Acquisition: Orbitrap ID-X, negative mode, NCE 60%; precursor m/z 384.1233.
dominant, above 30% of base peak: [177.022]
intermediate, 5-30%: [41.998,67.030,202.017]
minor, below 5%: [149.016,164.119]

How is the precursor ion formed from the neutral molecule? [M-H]-
Neutral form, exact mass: 385.1306
State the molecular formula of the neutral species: C19H20ClN5O2
Annotate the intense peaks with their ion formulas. 202.017 C10H5ClN3-; 177.022 C9H6ClN2-; 67.030 C3H3N2-; 41.998 CNO-
Which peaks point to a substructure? 41.998 = cyanate
Any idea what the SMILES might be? O=C(NC1CC(Cn2ccnc2)CC1O)c1cn[nH]c1-c1ccc(Cl)cc1
